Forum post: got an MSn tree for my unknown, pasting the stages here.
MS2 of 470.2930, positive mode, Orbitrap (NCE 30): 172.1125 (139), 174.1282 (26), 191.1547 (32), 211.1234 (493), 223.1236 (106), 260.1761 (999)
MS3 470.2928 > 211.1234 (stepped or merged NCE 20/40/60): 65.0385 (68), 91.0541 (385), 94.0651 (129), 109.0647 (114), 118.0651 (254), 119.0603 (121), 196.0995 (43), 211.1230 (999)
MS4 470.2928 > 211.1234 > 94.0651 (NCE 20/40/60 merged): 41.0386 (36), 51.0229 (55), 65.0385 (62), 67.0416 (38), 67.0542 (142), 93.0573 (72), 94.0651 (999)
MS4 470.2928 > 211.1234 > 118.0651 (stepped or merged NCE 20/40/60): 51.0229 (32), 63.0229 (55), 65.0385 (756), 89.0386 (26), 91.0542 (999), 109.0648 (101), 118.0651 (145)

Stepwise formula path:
C29H36N5O+ -(C15H21N3O)-> C14H15N2+ -(C8H7N)-> C6H8N+
C29H36N5O+ -(C15H21N3O)-> C14H15N2+ -(C6H7N)-> C8H8N+
- Identify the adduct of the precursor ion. [M+H]+
- Proposed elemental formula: C29H35N5O
- Enter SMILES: Cc1ccc(-n2cc(C3=CCN(CC(=O)NC4CCN(Cc5ccccc5)CC4)CC3)cn2)cc1
- Substance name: N-(1-BENZYLPIPERIDIN-4-YL)-2-{4-[1-(4-METHYLPHENYL)-1H-PYRAZOL-4-YL]-1,2,3,6-TETRAHYDROPYRIDIN-1-YL}ACETAMIDE
